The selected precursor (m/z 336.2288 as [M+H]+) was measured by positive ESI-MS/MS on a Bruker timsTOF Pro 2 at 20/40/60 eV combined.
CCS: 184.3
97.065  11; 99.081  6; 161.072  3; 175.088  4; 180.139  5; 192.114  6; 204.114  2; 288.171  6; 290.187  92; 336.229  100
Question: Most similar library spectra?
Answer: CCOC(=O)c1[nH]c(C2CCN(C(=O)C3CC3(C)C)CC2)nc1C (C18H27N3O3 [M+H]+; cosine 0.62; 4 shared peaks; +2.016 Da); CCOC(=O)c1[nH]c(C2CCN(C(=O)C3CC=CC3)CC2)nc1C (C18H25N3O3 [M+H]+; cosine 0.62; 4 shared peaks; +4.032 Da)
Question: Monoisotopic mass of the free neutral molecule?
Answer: 335.2209
Question: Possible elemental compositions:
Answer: C18H29N3O3 (+1.9 ppm), C11H26FN9O2 (+6.5 ppm), C15H33N3O3S (-8.2 ppm), C14H25N9O (+9.9 ppm); 16 CHNOPSFCl formulas within 10 ppm
Question: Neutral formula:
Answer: C18H29N3O3
Question: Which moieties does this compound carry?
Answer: ester; tertiary amine; piperidine; imidazole
Question: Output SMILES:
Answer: CCOC(=O)c1[nH]c(C2CCN(CC3CCOCC3)CC2)nc1C
